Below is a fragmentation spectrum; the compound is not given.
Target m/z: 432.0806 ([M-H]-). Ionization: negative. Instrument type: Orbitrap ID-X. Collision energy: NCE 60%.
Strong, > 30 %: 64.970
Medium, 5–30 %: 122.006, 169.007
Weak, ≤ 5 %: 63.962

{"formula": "C18H19N5O4S2", "smiles": "Cc1sc(-c2nnc(C(=O)N3CCCC3)o2)cc1S(=O)(=O)NCc1cccnc1", "name": "2-METHYL-N-[(PYRIDIN-3-YL)METHYL]-5-[5-(PYRROLIDINE-1-CARBONYL)-1,3,4-OXADIAZOL-2-YL]THIOPHENE-3-SULFONAMIDE"}
